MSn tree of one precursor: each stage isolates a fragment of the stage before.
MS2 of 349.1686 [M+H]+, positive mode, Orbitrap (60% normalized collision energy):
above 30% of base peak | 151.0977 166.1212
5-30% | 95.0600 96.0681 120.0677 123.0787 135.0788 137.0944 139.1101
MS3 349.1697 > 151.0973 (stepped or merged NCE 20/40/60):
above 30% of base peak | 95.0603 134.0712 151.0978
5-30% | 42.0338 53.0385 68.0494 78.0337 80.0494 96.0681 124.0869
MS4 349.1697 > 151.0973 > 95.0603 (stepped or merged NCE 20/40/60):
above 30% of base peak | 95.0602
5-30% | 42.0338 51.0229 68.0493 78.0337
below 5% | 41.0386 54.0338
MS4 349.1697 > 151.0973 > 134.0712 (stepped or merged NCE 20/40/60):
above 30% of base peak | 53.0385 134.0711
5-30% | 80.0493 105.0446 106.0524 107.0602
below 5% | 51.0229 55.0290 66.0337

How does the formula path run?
C17H25N4O2S+ -(C10H14O2S)-> C7H11N4+ -(C2H4N2)-> C5H7N2+
C17H25N4O2S+ -(C10H14O2S)-> C7H11N4+ -(H3N)-> C7H8N3+
MolecularFormula:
C17H24N4O2S
Structure, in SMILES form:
Cc1cc(C)c(S(=O)(=O)Nc2c(C)nc(N(C)C)nc2C)cc1C
